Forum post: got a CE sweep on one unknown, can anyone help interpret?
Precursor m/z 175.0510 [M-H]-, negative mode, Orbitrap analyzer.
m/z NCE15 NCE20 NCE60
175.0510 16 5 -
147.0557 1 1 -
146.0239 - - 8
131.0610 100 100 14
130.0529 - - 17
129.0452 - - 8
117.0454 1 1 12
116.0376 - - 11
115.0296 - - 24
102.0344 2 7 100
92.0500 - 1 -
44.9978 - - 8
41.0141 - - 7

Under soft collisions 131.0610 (C8H7N2-) leads; under hard collisions 102.0344 (C7H4N-) leads.
fragments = 131.0610 C8H7N2-; 130.0529 C8H6N2-; 117.0454 C7H5N2-; 116.0376 C7H4N2-; 115.0296 C7H3N2-; 102.0344 C7H4N-
formula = C9H8N2O2
smiles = O=C(O)Cn1ncc2ccccc21
